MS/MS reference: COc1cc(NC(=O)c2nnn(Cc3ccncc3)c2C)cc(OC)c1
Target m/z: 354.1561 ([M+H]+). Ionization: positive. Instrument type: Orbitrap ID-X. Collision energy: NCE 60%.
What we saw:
# m/z;norm. int. (%);Annotation
93.0569;100.0;C6H7N+
92.0490;86.4;C6H6N+
133.0756;27.3;
80.0490;15.9;C5H6N+
104.0490;14.1;C7H6N+
65.0382;10.2;
132.0677;9.5;
120.0439;9.4;C7H6NO+
145.0757;8.1;
118.0647;5.8;C8H8N+
107.0600;5.4;
106.0647;5.3;C7H8N+
94.0647;5.1;C6H8N+
122.0358;4.7;
118.0521;4.6;
96.0441;4.5;
